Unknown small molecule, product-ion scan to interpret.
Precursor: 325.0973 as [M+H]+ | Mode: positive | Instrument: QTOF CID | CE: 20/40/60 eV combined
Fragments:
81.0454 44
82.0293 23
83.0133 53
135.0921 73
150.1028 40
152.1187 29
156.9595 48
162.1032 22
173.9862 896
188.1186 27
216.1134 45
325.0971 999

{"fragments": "173.9862 C5H4NO4S+; 156.9595 C5HO4S+; 135.0921 C8H11N2+", "formula": "C13H16N4O4S", "groups": "amide; sulfonamide; piperidine; furan; pyrazole", "smiles": "NS(=O)(=O)c1cc(C(=O)N2CCCC(c3ccn[nH]3)C2)co1"}
